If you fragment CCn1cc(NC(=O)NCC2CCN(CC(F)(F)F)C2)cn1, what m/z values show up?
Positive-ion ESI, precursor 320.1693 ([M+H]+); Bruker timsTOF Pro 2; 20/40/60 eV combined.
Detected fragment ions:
strong (>30%): 112.087 [C5H10N3+] 138.067 [C6H8N3O+] 164.069 [C7H9F3N+] 166.084 [C7H11F3N+] 183.111 [C7H14F3N2+] 209.090 [C8H12F3N2O+]
medium (5-30%): 110.022 [C3H3F3N+] 110.035 [C4H4N3O+] 110.071 [C5H8N3+] 112.037 [C3H5F3N+] 138.053 [C5H7F3N+] 320.170 [C13H21F3N5O+]
weak (<5%): 83.010 [C2H2F3+] 92.031 [C3H4F2N+] 95.060 [C5H7N2+] 124.037 [C4H5F3N+]
CCS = 171.9
